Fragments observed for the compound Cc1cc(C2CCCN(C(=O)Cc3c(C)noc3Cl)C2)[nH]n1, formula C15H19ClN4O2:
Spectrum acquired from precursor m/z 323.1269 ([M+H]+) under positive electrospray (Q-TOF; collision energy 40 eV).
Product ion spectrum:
<pre>
75.995 | 171 C2H3ClN+
95.061 | 941 C5H7N2+
96.045 | 234 C5H6NO+
97.077 | 459 C5H9N2+
121.077 | 212 C7H9N2+
130.006 | 233 C5H5ClNO+
135.092 | 234 C8H11N2+
137.108 | 340 C8H13N2+
147.093 | 280
149.108 | 1000 C9H13N2+
164.119 | 528 C9H14N3+
166.135 | 992 C9H16N3+
175.087 | 168 C10H11N2O+
190.134 | 186 C11H16N3+
192.114 | 443 C10H14N3O+
202.134 | 240
</pre>
CCS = 166.6
